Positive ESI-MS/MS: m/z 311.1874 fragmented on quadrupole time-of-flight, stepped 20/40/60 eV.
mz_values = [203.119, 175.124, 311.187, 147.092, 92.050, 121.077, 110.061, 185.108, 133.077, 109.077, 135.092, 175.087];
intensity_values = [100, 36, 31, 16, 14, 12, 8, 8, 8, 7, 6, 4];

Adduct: [M+H]+
Formula: C18H22N4O
Fragments: 203.119 C12H15N2O+, 185.108 C12H13N2+, 175.124 C11H15N2+, 147.092 C9H11N2+, 133.077 C8H9N2+, 121.077 C7H9N2+, 110.061 C6H8NO+, 92.050 C6H6N+
Smiles: c1nc(NC(=O)C2CCCN(c3cc(C)ccn3)C2)ccc1C
